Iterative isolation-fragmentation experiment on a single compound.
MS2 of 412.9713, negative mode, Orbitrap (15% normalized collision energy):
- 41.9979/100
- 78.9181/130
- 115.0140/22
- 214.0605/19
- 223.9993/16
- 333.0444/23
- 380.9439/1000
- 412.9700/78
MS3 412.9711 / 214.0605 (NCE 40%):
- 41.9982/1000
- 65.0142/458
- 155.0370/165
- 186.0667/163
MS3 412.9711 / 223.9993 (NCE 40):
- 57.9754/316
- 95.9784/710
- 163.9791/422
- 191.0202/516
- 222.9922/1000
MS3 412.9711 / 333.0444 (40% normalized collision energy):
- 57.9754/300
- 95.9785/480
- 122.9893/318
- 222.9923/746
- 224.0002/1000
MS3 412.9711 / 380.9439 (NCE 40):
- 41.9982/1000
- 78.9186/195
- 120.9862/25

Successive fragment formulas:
C14H11BrFN4O3S-, minus BrH gives C14H10FN4O3S-
C14H11BrFN4O3S-, minus CH4O gives C13H7BrFN4O2S-
- Note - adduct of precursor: [M-H]-
- Candidate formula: C14H12BrFN4O3S
- Assigned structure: COC(=O)NNC(=O)c1nc(SCc2ccc(F)cc2)ncc1Br
